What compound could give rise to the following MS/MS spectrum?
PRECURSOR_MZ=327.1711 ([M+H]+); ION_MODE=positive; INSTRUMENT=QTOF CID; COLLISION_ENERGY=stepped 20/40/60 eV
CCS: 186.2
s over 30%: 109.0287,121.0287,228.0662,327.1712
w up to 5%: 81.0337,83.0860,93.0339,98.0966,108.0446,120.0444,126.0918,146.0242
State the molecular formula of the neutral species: C19H22N2O3. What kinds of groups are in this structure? amide; benzene ring; furan. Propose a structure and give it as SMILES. o1ccc(C)c1C(=O)Nc1ccc(C(=O)N2CCCCCC2)cc1. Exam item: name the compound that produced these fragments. N-[4-(azepane-1-carbonyl)phenyl]-3-methylfuran-2-carboxamide.
